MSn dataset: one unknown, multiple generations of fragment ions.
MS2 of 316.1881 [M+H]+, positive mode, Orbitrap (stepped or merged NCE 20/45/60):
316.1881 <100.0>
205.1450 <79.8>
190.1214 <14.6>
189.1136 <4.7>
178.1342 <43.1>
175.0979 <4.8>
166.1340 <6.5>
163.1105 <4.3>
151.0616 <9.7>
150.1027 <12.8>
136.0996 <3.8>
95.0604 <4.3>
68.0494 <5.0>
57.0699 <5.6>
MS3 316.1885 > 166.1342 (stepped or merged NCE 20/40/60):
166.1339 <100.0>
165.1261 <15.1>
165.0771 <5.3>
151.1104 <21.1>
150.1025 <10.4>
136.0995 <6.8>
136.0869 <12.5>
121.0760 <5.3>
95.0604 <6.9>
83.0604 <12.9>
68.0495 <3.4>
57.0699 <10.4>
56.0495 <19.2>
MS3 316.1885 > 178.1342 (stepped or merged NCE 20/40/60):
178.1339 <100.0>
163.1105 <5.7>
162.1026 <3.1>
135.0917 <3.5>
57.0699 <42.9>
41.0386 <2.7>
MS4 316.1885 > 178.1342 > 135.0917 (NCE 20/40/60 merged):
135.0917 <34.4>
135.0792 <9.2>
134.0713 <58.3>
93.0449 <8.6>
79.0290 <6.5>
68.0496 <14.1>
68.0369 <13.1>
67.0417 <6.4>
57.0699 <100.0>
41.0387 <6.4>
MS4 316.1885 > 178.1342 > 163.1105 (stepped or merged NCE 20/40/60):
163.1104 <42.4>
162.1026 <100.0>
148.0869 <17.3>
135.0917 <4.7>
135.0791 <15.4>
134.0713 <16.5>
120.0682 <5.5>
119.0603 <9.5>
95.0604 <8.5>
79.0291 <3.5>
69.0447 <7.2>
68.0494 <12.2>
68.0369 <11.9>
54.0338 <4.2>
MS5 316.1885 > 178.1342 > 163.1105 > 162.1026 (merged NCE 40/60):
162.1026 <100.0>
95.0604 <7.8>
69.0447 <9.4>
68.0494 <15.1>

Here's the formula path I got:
C15H22N7O+ -(C6H6N4O)-> C9H16N3+
C15H22N7O+ -(C5H6N4O)-> C10H16N3+ -(C2H5N)-> C8H11N2+
C15H22N7O+ -(C5H6N4O)-> C10H16N3+ -(CH3)-> C9H13N3+ -(H)-> C9H12N3+
Formula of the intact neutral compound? C15H21N7O
Structure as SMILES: CN(Cc1nnc2n1CCNC2=O)c1ccnc(C(C)(C)C)n1
